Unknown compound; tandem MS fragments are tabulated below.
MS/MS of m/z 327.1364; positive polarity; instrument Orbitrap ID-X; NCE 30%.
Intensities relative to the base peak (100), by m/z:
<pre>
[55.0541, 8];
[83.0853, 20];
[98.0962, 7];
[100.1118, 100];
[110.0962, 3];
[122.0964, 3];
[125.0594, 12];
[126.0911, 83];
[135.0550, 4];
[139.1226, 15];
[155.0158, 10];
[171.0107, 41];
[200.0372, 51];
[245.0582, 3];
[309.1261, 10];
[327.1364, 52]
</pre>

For [M+H]+ the neutral molecule weighs 327.1364 - 1.0073 = 326.1291.
Mass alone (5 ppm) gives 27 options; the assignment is C15H22N2O4S, error -2.8 ppm, RDBE 6.
Assign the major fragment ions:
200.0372 C8H10NO3S+, loss of C7H13NO
171.0107 C7H7O3S+, loss of C8H16N2O
155.0158 C7H7O2S+, loss of C8H16N2O2
139.1226 C8H15N2+, loss of C7H8O4S
126.0911 C7H12NO+, loss of C8H11NO3S
100.1118 C6H14N+, loss of C9H9NO4S
83.0853 C6H11+, loss of C9H12N2O4S
What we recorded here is 3-methoxy-N-[2-(2-methyl-1-piperidinyl)-2-oxoethyl]benzenesulfonamide, with formula C15H22N2O4S and SMILES COc1cccc(S(=O)(=O)NCC(=O)N2CCCCC2C)c1.
